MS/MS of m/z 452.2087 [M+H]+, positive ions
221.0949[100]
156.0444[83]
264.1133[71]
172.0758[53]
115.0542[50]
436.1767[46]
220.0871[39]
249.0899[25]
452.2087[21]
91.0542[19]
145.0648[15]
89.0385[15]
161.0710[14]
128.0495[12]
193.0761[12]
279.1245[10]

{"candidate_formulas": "C27H25N5O2 (+1.3 ppm), C15H28F2N9O3P (-1.5 ppm), C16H28ClF2N9O2 (-1.8 ppm), C27H33NOS2 (+2.4 ppm), C12H29F3N9O4P (-4.0 ppm); 77 CHNOPSFCl formulas within 5 ppm", "formula": "C27H25N5O2", "smiles": "COc1ccc2c(Nc3cc(NC(=O)c4cccc(C(C)(C)C#N)c4)ccc3C)ncnc2c1", "instrument": "Orbitrap ID-X, MSn scans merged into one pseudo-MS2", "collision_energy": "merged NCE 20/40/60"}
